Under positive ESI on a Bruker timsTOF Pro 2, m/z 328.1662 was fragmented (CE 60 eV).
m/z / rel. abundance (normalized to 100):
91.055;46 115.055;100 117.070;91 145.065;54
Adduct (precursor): [M+H]+. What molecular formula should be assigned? C18H21N3O3. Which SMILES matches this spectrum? Cc1noc(C2C(C)OCCN2C(=O)c2ccc3c(c2)CCC3)n1.
